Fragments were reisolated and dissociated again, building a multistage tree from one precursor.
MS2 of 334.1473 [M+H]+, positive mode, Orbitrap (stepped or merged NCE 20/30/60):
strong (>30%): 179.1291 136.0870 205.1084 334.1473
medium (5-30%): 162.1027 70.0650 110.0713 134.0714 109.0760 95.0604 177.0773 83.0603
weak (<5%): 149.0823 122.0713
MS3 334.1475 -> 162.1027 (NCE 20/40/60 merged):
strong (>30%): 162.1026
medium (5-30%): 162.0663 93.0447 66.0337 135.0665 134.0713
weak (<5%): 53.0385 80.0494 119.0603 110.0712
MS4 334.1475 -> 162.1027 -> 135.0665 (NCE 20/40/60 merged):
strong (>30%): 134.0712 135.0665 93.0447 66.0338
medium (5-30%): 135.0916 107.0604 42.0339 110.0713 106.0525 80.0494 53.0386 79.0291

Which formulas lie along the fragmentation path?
C16H18F2N5O+ -(C7H6F2N2O)-> C9H12N3+
1. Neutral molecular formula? C16H17F2N5O
2. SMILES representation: Cc1ccc(N2CCN(C(=O)Nc3cc(F)cc(F)c3)CC2)nn1
